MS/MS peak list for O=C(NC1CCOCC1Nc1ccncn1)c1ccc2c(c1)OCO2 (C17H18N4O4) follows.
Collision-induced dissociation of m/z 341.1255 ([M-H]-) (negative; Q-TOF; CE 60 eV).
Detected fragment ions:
# high, > 30 %
94.0420 [C4H4N3-] / 91.0193 [C6H3O-]
# mid, 5–30 %
190.0514 [C10H8NO3-] / 146.0719 [C8H8N3-] / 133.0291 [C8H5O2-] / 121.0288 [C7H5O2-] / 120.0564 [C6H6N3-] / 93.0394 / 65.0034 [C4HO-]
# low, ≤ 5 %
175.0273 / 163.0407 [C9H7O3-] / 160.0404 [C9H6NO2-] / 148.0400 [C8H6NO2-] / 135.0427 / 118.0400 [C6H4N3-] / 118.0292 [C7H4NO-]
